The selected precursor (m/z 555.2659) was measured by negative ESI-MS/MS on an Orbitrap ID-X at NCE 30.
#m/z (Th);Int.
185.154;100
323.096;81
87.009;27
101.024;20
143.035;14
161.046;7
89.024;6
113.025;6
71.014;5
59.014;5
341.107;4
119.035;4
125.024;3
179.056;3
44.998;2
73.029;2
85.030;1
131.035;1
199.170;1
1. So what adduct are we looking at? [M+HCOO]-
2. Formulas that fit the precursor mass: C23H42O12 (+0.1 ppm), C21H42ClF3N2O6 (-1.3 ppm), C18H36F6N8S (-2.1 ppm), C23H44FN2O5PS (-3.1 ppm); 109 CHNOPSFCl formulas within 5 ppm
3. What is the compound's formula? C23H42O12
4. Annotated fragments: 185.154 C11H21O2-; 161.046 C6H9O5-; 143.035 C6H7O4-; 113.025 C5H5O3-; 101.024 C4H5O3-; 89.024 C3H5O3-; 87.009 C3H3O3-; 71.014 C3H3O2-
5. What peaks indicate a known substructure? 185.154 = fatty acyl carboxylate 11:0; 113.025 = hexuronic-acid or hexose ring fragment; 59.014 = acetate or sugar cross-ring ion
6. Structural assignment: CC(C)CCCCCCCC(=O)OCC1OC(OC2OC(CO)C(O)C(O)C2O)C(O)C(O)C1O
